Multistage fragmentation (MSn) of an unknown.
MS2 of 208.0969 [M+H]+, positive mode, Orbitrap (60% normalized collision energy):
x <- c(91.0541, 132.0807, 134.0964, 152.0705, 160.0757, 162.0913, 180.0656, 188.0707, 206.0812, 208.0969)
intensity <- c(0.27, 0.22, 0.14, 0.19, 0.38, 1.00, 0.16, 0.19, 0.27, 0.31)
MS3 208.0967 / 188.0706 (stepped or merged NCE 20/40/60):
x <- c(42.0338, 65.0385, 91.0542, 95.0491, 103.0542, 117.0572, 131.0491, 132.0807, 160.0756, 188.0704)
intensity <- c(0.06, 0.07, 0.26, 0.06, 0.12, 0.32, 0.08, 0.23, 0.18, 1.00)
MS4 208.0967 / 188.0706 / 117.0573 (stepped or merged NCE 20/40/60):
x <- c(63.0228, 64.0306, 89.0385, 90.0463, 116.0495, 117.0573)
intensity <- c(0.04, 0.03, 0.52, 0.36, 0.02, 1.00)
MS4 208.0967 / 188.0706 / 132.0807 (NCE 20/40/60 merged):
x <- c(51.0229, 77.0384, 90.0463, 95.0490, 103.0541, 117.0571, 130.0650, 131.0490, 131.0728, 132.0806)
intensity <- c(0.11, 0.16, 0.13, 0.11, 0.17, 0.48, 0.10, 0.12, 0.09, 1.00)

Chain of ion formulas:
C11H14NO3+, minus H4O gives C11H10NO2+, minus C3H3O2 gives C8H7N+
C11H14NO3+, minus H4O gives C11H10NO2+, minus C2O2 gives C9H10N+
formula	C11H13NO3
smiles	Cn1cc(C(=O)O)c2c(c1=O)CCCC2
name	2-methyl-1-oxo-1,2,5,6,7,8-hexahydroisoquinoline-4-carboxylic acid
